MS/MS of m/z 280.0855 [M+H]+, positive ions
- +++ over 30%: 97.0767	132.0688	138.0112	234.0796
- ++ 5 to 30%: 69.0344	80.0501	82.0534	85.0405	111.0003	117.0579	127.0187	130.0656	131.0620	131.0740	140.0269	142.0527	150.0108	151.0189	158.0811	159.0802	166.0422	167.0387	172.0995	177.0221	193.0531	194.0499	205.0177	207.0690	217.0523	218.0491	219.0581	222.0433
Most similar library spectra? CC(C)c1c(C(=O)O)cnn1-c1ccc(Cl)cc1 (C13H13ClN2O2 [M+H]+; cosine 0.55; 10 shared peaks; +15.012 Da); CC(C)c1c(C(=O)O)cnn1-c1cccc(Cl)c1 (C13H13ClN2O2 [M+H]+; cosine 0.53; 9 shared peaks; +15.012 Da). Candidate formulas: C13H14ClN3O2 (+2.8 ppm), C11H13N5O2S (-2.8 ppm), C12H14N3O3P (+3.4 ppm), C12H19Cl2NO2 (-3.8 ppm), C8H14FN5O3S (-6.9 ppm); 31 CHNOPSFCl formulas within 10 ppm. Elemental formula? C13H14ClN3O2. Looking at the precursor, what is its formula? C13H15ClN3O2+. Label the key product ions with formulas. 234.0796 C12H13ClN3+; 205.0177 C10H6ClN2O+; 111.0003 C6H4Cl+. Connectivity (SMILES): CC(C)(O)C(=O)Nc1cnn(-c2ccc(Cl)cc2)c1. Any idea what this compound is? N-[1-(4-chlorophenyl)-1H-pyrazol-4-yl]-2-hydroxy-2-methylpropanamide. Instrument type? Bruker timsTOF Pro 2. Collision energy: 40 eV. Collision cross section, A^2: 170.7.
